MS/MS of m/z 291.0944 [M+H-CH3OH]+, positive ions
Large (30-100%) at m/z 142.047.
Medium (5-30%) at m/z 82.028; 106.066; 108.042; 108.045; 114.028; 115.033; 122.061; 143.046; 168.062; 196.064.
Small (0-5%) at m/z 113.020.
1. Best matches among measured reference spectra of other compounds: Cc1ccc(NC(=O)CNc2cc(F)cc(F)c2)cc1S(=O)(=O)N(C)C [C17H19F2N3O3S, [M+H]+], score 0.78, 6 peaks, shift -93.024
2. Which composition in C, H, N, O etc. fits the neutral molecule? C16H16F2N2O3
3. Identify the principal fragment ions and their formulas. 168.062 C9H8F2N+, 142.047 C7H6F2N+, 114.028 C6H4F2+
4. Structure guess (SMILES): C#CC(COC)NC(=O)C1CC(=O)N(c2ccc(F)c(F)c2)C1
5. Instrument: Bruker timsTOF Pro 2
6. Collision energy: 40 eV
7. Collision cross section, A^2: 165.1
